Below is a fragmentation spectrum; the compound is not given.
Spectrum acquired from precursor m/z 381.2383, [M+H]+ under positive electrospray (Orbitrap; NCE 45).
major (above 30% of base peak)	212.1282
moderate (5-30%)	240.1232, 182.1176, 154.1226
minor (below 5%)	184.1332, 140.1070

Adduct [M+H]+ -> M = 381.2383 - 1.0073 = 380.2310 Da
Formula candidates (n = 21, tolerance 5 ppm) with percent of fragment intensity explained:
C20H32N2O5 -0.3 ppm, 100%
C18H34F2N2O2S +0.3 ppm, 100%
C13H32N8O3S -2.1 ppm, 100%
Parsimony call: C20H32N2O5 (-0.3 ppm, RDBE 6) beats C13H32N8O3S, which covers the fragments equally but needs more heteroatom kinds.
Product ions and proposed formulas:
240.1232 C12H18NO4+, loss of C8H15NO
212.1282 C11H18NO3+, loss of C9H15NO2
182.1176 C10H16NO2+, loss of C10H17NO3
154.1226 C9H16NO+, loss of C11H17NO4
Our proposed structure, C(=O)(COCC(=O)N1CC(C)(C)C2COCC21)N1CC(C)(C)C2COCC21, matches the formula C20H32N2O5.
